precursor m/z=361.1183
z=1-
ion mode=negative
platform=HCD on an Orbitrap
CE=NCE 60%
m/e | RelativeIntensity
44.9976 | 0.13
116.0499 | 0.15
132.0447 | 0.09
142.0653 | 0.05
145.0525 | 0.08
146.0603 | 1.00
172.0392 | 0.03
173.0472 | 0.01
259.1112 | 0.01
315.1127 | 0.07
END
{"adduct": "[M+HCOO]-", "neutral_mass": "316.1212", "formula": "C20H16N2O2", "fragments": "315.1127 C20H15N2O2-, 146.0603 C9H8NO-, 145.0525 C9H7NO-, 132.0447 C8H6NO-, 116.0499 C8H6N-", "smiles": "N(C(=O)Cc1noc2ccc(C)cc12)c1ccc2ccccc2c1"}
